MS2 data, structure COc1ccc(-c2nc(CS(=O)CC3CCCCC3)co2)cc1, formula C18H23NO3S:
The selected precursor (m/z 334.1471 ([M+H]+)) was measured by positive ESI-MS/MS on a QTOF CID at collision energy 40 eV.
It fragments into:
mz = 103.0544 118.0413 133.0651 134.0613 135.0444 145.0518 160.0760 188.0706 189.0786
Abundance = 2 9 100 31 2 2 19 4 32
label = - - - [C8H8NO+] - [C9H7NO+] [C10H10NO+] [C11H10NO2+] [C11H11NO2+]
